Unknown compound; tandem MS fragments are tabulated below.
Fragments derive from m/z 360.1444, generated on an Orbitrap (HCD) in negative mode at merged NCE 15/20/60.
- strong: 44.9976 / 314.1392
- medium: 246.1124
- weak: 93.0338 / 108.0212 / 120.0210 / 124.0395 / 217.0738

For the [M+HCOO]- case the neutral comes to 360.1444 - 44.9982 = 315.1462 Da.
Against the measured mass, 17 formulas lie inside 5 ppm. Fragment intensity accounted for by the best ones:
C16H23F2NOS -2.0 ppm, 100%
C18H21NO4 -2.7 ppm, 100%
C9H23FN5O4P -3.1 ppm, 97%
C11H21N7O2S -4.9 ppm, 100%
Coverage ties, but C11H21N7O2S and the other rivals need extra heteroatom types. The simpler C18H21NO4 is right (-2.7 ppm; RDBE 9).
Annotated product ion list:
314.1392 C18H20NO4-, loss of formic acid from the adduct (CH2O2)
246.1124 C14H16NO3-, loss of C5H6O3
120.0210 C7H4O2-, loss of C12H18NO4
Note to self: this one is CCOc1ccc(C(=O)NCC(O)(c2ccco2)C2CC2)cc1, C18H21NO4.
